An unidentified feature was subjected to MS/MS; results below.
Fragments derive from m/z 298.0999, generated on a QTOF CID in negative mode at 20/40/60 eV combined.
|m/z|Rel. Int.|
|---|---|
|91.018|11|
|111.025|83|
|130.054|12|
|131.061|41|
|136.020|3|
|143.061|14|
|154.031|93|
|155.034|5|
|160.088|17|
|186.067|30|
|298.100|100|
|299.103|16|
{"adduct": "[M-H]-", "precursor_ion": "C16H13FN3O2-", "formula": "C16H14FN3O2", "groups": "amide, phenol, benzene ring, imidazole, aryl fluoride", "smiles": "O=C(NCCc1nc2ccccc2[nH]1)c1c(O)cccc1F"}
